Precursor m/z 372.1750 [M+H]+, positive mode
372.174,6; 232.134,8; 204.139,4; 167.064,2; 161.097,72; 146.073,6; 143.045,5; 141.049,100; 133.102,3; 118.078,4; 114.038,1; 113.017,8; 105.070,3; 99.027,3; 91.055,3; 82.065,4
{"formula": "C20H25N3O2S", "fragments": "232.134 C14H18NO2+, 161.097 C11H13O+, 141.049 C6H9N2S+, 118.078 C9H10+, 113.017 C4H5N2S+", "smiles": "CC(NC(=O)c1ccc(C(C)(C)C)cc1)C(=O)Nc1nc(C2CC2)cs1", "instrument": "Bruker timsTOF Pro 2", "collision_energy": "stepped 20/40/60 eV", "ccs": "203.0"}
